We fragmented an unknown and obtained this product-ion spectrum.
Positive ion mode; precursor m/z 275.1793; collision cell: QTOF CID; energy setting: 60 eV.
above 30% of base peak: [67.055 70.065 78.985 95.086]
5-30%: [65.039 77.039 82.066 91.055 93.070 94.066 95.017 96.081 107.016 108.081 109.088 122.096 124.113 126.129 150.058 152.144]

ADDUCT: [M+H]+
FORMULA: C13H26N2O2S
SMILES: CN1CCN(CCS(C)(=O)=O)C2(CCCCC2)C1
